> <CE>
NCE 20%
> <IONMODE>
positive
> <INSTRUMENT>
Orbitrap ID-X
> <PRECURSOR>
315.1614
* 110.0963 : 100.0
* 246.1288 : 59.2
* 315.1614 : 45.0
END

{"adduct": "[M+H]+", "candidate_formulas": "C10H27N4O3PS (-0.1 ppm), C17H19FN4O (-0.5 ppm), C9H21ClF2N8 (-1.4 ppm), C20H18N4 (+3.1 ppm), C16H23FO5 (+3.7 ppm); 18 CHNOPSFCl formulas within 5 ppm", "formula": "C17H19FN4O", "precursor_ion": "C17H20FN4O+", "fragments": "246.1288 C15H17FNO+; 110.0963 C7H12N+", "groups": "amide; benzene ring; piperidine; pyrrolidine; aryl fluoride", "name": "1-((1R,5S)-3-(1H-1,2,4-triazol-1-yl)-8-azabicyclo[3.2.1]octan-8-yl)-2-(4-fluorophenyl)ethan-1-one", "smiles": "O=C(Cc1ccc(F)cc1)N1C2CCC1CC(n1cncn1)C2"}
